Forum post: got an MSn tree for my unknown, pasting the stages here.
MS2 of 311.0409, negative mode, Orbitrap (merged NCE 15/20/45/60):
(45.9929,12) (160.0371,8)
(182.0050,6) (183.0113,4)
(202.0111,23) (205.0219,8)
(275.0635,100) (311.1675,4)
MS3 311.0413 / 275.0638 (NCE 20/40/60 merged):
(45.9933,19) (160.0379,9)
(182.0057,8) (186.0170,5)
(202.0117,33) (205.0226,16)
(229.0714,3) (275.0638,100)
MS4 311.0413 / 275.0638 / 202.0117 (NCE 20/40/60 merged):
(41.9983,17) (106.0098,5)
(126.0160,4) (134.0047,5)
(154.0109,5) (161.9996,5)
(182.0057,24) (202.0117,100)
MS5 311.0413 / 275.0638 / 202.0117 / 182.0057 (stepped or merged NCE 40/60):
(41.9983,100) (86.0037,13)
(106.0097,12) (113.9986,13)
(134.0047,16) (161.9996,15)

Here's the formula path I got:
C11H11ClF3N2O3-, minus ClH gives C11H10F3N2O3-, minus C3H7NO gives C8H3F3NO2-, minus FH gives C8H2F2NO2-
1. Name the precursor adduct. [M+Cl]-
2. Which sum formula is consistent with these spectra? C11H11F3N2O3
3. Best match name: flutamide
4. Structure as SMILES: CC(C)C(=O)Nc1ccc([N+](=O)[O-])c(C(F)(F)F)c1
